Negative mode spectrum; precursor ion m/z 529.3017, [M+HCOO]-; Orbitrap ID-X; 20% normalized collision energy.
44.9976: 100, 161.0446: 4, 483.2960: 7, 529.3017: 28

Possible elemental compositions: C26H44O8 (-0.3 ppm), C19H44N6O6S (-1.7 ppm), C26H48Cl2F2O (-3.2 ppm), C23H44N6OS2 (+3.5 ppm); 49 CHNOPSFCl formulas within 5 ppm. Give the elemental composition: C26H44O8. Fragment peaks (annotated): 483.2960 C26H43O8-; 44.9976 CHO2-. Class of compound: Lipids and lipid-like molecules / Prenol lipids. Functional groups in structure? alcohol, glycoside. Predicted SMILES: CC1(C(O)CO)C=C2CCC3C(C)(C)C(OC4OC(CO)C(O)C(O)C4O)CCC3(C)C2CC1. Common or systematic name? Darutoside.
